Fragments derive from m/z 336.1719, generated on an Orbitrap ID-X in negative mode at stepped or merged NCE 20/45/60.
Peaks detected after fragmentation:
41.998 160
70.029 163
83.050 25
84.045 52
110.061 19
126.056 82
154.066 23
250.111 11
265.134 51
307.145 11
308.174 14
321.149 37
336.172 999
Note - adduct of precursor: [M-H]-. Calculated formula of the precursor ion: C20H22N3O2-. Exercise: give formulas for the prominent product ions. 265.134 C17H17N2O-; 126.056 C6H8NO2-; 84.045 C4H6NO-; 70.029 C3H4NO-; 41.998 CNO-. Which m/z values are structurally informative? 41.998 = cyanate. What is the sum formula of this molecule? C20H23N3O2. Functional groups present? amide, lactam, benzene ring, pyridine. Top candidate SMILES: CC(NC(=O)C1(C)CCC(=O)NC1)c1ccc(-c2cccnc2)cc1.
